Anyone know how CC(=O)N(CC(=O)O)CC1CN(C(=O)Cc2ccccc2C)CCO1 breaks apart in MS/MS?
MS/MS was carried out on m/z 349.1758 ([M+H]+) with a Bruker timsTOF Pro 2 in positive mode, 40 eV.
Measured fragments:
74.0596 11
86.0599 17
100.0759 60
105.0703 100
114.0553 16
129.1027 12
175.1082 60
218.1180 14
